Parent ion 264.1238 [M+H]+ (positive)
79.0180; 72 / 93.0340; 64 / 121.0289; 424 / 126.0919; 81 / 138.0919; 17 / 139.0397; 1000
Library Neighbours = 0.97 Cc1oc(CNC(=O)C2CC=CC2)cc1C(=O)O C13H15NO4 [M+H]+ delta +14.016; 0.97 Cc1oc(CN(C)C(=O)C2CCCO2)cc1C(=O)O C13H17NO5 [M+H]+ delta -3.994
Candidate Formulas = C7H14F5N5 (-1.6 ppm), C15H13N5 (-2.2 ppm), C14H17NO4 (+2.9 ppm), C7H14FN7O3 (+8.8 ppm); 16 CHNOPSFCl formulas within 10 ppm
Formula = C14H17NO4
Fragments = 139.0397 C7H7O3+; 126.0919 C7H12NO+; 121.0289 C7H5O2+
Groups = carboxylic acid, amide, furan
Smiles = Cc1oc(CN(C)C(=O)C2CC=CC2)cc1C(=O)O
Instrument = Bruker timsTOF Pro 2
Collision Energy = stepped 20/40/60 eV
